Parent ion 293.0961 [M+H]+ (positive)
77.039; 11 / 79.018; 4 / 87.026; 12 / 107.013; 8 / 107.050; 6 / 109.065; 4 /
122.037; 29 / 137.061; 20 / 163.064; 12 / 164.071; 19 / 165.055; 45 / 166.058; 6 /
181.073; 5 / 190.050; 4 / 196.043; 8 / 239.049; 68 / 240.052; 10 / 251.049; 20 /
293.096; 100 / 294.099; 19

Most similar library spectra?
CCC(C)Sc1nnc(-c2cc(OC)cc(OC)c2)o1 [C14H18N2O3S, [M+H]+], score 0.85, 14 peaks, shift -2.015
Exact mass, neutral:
292.0882
Formulas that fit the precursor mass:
C9H19F2O6P (+0.3 ppm), C14H16N2O3S (+2.3 ppm), C9H11F3N6O2 (-2.5 ppm), C8H18F2N2O5S (-5.6 ppm); 46 CHNOPSFCl formulas within 10 ppm
Neutral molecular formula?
C14H16N2O3S
Assigned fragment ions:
251.049 C11H11N2O3S+, 239.049 C10H11N2O3S+, 137.061 C8H9O2+, 122.037 C7H6O2+, 87.026 C4H7S+
Functional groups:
methoxy; thioether; benzene ring
Top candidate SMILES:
COc1cc(OC)cc(-c2nnc(SC3CCC3)o2)c1
MS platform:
Bruker timsTOF Pro 2
Which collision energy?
20/40/60 eV combined
Collision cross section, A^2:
170.3
